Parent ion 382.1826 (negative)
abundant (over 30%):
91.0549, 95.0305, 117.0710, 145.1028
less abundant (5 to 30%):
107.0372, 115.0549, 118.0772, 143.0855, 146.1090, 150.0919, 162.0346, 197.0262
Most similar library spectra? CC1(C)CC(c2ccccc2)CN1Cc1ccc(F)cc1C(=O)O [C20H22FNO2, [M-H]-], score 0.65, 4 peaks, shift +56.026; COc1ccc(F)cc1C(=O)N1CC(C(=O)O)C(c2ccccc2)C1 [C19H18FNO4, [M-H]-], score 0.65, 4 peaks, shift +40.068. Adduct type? [M-H]-. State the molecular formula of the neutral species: C23H26FNO3. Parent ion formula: C23H25FNO3-. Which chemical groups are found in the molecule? carboxylic acid, amide, benzene ring, piperidine, aryl fluoride. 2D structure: CC(C)(C(=O)N1CCC(Cc2ccccc2C(=O)O)CC1)c1ccc(F)cc1. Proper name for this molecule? 2-({1-[2-(4-fluorophenyl)-2-methylpropanoyl]piperidin-4-yl}methyl)benzoic acid. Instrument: Bruker timsTOF Pro 2. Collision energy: 60 eV. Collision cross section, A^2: 195.7.
